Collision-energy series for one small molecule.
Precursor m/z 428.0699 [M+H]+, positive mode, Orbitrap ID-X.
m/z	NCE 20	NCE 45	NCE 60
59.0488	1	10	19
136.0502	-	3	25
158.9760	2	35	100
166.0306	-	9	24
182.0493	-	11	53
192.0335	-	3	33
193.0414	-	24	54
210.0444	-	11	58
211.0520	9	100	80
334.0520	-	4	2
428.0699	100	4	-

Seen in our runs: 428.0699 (C17H20Cl2N5O2S+) tops the low-energy scan, 158.9760 (C7H5Cl2+) tops the high-energy scan.
1. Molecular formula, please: C17H19Cl2N5O2S
2. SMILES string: COCCn1c(SCc2ccc(Cl)cc2Cl)nnc1-c1cn(C)nc1OC
